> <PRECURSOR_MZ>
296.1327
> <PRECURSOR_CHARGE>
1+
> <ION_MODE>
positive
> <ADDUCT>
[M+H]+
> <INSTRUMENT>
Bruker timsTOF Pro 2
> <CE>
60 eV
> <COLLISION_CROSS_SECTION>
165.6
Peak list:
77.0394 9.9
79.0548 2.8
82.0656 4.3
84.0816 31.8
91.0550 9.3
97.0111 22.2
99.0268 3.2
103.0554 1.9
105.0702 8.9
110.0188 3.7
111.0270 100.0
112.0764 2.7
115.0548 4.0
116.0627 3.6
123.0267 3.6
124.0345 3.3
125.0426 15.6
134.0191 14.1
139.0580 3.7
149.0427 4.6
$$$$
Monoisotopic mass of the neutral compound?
295.1242
Formula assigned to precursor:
C15H22NO3S+
Dominant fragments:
149.0427 C9H9S+, 134.0191 C8H6S+, 125.0426 C7H9S+, 111.0270 C6H7S+, 97.0111 C5H5S+, 84.0816 C5H10N+, 82.0656 C5H8N+, 77.0394 C6H5+
Write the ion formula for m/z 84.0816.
C5H10N+
The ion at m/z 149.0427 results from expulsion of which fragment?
C6H13NO3
Which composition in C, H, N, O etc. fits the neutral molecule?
C15H21NO3S
Calc. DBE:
6
Detected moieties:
carboxylic acid, amide, pyrrolidine, thiophene
What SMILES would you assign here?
Cc1ccc(CCCC(=O)N2CCC(C)(C(=O)O)C2)s1
